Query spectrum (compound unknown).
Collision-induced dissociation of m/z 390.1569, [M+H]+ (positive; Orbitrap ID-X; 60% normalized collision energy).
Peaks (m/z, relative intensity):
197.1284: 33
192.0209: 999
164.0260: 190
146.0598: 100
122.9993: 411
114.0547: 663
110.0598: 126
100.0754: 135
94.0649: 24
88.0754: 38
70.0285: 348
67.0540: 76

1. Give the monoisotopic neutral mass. 389.1506
2. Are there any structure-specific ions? 100.0754 = methylene-morpholinium
3. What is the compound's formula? C20H24ClN3O3
4. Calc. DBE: 10
5. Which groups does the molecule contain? amide; benzene ring; indole; piperidine; morpholine; aryl chloride
6. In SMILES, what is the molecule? Cn1c(C(=O)N2CCCC(C(=O)N3CCOCC3)C2)c(Cl)c2ccccc21
